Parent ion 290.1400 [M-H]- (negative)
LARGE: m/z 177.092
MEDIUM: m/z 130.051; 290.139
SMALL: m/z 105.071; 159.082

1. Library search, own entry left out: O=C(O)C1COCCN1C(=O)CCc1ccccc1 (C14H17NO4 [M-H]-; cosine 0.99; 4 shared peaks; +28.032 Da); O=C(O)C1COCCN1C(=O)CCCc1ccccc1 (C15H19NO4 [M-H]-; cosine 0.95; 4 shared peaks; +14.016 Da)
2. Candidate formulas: C16H21NO4 (+0.7 ppm), C11H21F4NO3 (+5.2 ppm), C14H18FN5O (-7.8 ppm); 17 CHNOPSFCl formulas within 10 ppm
3. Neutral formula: C16H21NO4
4. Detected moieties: carboxylic acid, amide, benzene ring, morpholine
5. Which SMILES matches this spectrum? Cc1ccc(CCCC(=O)N2CCOCC2C(=O)O)cc1
6. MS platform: Bruker timsTOF Pro 2
7. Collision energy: 20/40/60 eV combined
8. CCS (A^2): 174.1
